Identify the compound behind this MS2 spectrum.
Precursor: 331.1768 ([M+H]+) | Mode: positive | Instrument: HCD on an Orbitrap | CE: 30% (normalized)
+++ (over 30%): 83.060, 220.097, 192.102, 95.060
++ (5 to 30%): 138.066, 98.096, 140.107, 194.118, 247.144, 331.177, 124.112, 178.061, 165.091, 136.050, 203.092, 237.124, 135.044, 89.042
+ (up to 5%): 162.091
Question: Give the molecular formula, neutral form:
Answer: C17H22N4O3
Question: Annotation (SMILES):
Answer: COc1cc2c(cc1OC)CN(C(=O)NCc1cn[nH]c1C)CC2
